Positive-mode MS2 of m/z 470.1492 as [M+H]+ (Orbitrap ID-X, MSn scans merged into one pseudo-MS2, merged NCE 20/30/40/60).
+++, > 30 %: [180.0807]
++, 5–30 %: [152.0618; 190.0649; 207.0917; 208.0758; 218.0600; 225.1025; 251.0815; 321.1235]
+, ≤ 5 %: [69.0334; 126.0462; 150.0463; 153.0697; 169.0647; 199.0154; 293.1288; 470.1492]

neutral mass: 469.1425
precursor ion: C22H21F5N3O3+
fragments: 321.1235 C19H17N2O3+; 251.0815 C15H11N2O2+; 225.1025 C14H13N2O+; 218.0600 C7H9F5NO+; 208.0758 C14H10NO+; 207.0917 C14H11N2+; 190.0649 C6H9F5N+; 180.0807 C13H10N+
formula: C22H20F5N3O3
rdbe: 12
smiles: CC(C)(C(=O)NCC(F)(F)C(F)(F)F)C(=O)NC1C(=O)Nc2ccccc2-c2ccccc21
